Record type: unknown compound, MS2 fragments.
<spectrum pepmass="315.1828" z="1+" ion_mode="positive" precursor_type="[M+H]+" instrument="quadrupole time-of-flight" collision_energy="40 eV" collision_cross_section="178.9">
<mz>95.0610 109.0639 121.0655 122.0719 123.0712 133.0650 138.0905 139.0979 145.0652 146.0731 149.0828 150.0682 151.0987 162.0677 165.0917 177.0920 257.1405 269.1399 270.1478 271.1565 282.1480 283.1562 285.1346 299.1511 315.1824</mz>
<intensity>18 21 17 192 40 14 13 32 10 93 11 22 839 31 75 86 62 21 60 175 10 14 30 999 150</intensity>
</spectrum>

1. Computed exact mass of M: 314.1743
2. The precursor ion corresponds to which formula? C17H23N4O2+
3. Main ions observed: 299.1511 C16H19N4O2+, 271.1565 C15H19N4O+, 151.0987 C7H11N4+, 146.0731 C8H8N3+, 122.0719 C6H8N3+
4. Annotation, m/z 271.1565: C15H19N4O+
5. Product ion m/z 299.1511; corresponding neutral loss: CH4
6. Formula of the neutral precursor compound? C17H22N4O2
7. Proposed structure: COc1cc2c(cc1OC)CN(c1ccnc(N(C)C)n1)CC2
